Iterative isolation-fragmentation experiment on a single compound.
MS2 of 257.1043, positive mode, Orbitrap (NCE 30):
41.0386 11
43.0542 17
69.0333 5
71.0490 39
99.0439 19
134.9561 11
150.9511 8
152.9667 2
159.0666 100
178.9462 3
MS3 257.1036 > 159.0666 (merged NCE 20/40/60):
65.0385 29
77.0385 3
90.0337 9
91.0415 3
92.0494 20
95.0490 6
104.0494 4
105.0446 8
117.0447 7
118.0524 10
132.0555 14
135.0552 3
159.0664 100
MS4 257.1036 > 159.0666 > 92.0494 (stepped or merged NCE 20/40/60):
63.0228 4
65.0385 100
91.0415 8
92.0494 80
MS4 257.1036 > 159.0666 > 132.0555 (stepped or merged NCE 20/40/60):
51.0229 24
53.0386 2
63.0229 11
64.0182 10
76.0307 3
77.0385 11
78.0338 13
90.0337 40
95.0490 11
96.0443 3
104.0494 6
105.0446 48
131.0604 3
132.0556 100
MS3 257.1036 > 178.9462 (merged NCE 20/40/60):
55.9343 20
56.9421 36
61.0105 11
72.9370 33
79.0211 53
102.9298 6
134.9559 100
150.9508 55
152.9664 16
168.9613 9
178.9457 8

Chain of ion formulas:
C13H13N4O2+ -(C5H6O2)-> C8H7N4+ -(CHN)-> C7H6N3+
1. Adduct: [M+H]+
2. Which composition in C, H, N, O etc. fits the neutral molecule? C13H12N4O2
3. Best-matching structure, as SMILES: C1(c2nc(-c3n[nH]c4ccccc34)no2)CCOC1
